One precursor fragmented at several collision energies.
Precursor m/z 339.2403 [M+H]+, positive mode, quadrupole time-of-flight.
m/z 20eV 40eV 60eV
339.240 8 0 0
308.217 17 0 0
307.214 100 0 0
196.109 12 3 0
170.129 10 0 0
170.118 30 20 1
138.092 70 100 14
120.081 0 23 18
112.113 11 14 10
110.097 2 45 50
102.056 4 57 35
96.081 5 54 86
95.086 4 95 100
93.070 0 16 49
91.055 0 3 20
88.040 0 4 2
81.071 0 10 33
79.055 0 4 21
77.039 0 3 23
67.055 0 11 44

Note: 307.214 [C16H27N4O2+] is the top peak at low CE, replaced by 95.086 [C7H11+] once the energy is high.
fragments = 307.214 C16H27N4O2+; 196.109 C9H14N3O2+; 170.129 C8H16N3O+; 170.118 C9H16NO2+; 138.092 C8H12NO+; 120.081 C8H10N+; 112.113 C7H14N+; 110.097 C7H12N+
formula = C17H30N4O3
smiles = COC1(C)CCCN(C(=O)NC(C)c2nc(C(C)(C)C)no2)CC1
